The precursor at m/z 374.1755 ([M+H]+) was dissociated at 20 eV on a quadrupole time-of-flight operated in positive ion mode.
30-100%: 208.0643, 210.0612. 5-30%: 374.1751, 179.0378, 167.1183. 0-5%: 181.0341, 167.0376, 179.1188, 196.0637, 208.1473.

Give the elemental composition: C19H24ClN5O. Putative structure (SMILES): CCn1nccc1C1OCCC1CNCc1nc2cc(Cl)ccc2n1C.
